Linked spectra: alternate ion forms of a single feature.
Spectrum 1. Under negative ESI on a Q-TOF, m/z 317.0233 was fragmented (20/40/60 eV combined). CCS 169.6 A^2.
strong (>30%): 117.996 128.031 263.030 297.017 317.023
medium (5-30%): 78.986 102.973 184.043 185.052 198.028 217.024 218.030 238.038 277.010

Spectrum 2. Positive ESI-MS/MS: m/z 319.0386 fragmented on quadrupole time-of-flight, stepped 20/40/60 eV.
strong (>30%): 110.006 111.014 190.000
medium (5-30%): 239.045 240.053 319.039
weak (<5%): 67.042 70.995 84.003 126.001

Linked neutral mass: 318.0306 from 317.0233 as [M-H]-; 318.0313 from 319.0386 as [M+H]+
Question: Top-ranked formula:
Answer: C12H12F2N2O2S2
Question: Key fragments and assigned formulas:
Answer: from the [M-H]- precursor, 297.017 C12H10FN2O2S2-, 238.038 C11H8F2N2S-, 217.024 C11H6FN2S-, 128.031 C6H4F2N-, 78.986 CH3O2S-
Question: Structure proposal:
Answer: CS(=O)(=O)Cc1nc(CNc2c(F)cccc2F)cs1
